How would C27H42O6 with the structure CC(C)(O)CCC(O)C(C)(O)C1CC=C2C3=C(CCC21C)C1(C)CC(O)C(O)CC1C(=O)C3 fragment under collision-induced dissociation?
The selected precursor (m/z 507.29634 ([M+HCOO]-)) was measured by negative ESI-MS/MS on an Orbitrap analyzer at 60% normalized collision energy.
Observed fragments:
<peak mz="44.99764" i="100"/>
<peak mz="301.17966" i="35"/> = C19H25O3-
<peak mz="83.04955" i="33"/> = C5H7O-
<peak mz="159.10172" i="31"/> = C8H15O3-
<peak mz="265.15848" i="7"/> = C19H21O-
<peak mz="115.07577" i="7"/> = C6H11O2-
<peak mz="203.10686" i="7"/> = C13H15O2-
<peak mz="249.12755" i="5"/> = C18H17O-
<peak mz="267.13809" i="4"/> = C18H19O2-
<peak mz="163.07520" i="4"/> = C10H11O2-
<peak mz="85.02881" i="4"/> = C4H5O2-
<peak mz="283.16836" i="4"/> = C19H23O2-
<peak mz="57.03415" i="3"/> = C3H5O-
